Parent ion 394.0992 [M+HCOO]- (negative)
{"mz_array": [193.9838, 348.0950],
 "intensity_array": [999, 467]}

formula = C17H20ClN3OS
precursor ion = C18H21ClN3O3S-
fragments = 348.0950 C17H19ClN3OS-; 193.9838 C9H5ClNS-
neutral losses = CH2O2 (formic acid from the adduct) to 348.0950
smiles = CC1(N)CCC(NC(=O)c2cc(-c3ccc(Cl)cc3)ns2)CC1
instrument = Bruker timsTOF Pro 2
collision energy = 20 eV
ccs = 195.5
